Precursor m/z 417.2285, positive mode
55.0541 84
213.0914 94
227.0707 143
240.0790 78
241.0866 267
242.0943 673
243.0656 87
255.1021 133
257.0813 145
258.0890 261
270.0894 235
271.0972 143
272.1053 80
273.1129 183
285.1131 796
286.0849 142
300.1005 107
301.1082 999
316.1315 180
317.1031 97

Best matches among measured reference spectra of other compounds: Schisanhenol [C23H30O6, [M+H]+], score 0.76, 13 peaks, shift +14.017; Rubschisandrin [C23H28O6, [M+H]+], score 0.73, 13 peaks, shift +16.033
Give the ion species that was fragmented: [M+H]+
Neutral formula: C24H32O6
Elucidated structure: COc1cc2c(c(OC)c1OC)-c1c(cc(OC)c(OC)c1OC)CC(C)C(C)C2
Putative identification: schisandrin A
Instrument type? Orbitrap ID-X
CE: 60% (normalized)
